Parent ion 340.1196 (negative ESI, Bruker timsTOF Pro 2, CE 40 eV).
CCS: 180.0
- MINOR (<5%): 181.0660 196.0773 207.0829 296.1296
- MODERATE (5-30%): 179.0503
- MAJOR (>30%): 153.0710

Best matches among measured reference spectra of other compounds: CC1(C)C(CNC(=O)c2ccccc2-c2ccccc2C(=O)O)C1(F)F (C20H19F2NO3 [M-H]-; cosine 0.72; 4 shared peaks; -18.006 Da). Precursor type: [M-H]-. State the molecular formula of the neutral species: C19H19NO5. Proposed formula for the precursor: C19H18NO5-. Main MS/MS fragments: 196.0773 C13H10NO-; 179.0503 C13H7O-; 153.0710 C12H9-. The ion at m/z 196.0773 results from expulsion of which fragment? C6H8O4. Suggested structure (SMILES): O=C(O)c1ccccc1-c1ccccc1C(=O)NCC1COCCO1.
